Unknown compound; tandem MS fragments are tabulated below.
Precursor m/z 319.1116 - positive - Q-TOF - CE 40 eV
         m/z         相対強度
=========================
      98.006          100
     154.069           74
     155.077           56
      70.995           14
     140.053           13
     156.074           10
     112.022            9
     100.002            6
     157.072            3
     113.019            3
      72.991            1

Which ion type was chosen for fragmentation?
[M+H]+
Formula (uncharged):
C16H18N2O3S
Does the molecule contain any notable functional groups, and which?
lactam, benzene ring, thiazole
What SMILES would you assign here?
CC(C)(C)c1nc(COc2cccc3c2NC(=O)CO3)cs1
